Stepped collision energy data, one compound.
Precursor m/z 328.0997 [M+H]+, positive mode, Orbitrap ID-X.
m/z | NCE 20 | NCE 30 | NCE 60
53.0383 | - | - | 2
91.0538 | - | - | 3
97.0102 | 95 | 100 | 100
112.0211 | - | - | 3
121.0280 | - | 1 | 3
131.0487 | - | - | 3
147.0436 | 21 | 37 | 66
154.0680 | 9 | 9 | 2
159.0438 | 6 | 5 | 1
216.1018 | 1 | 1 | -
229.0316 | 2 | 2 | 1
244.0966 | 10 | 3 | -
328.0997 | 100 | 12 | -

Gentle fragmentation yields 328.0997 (C18H18NO3S+) as the main ion, while stronger fragmentation makes 97.0102 (C5H5S+) the main ion.
Question: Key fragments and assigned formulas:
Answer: 147.0436 C9H7O2+; 97.0102 C5H5S+
Question: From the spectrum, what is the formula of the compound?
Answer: C18H17NO3S
Question: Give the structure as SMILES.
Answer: CCCN(Cc1ccsc1)C(=O)c1cc(=O)c2ccccc2o1
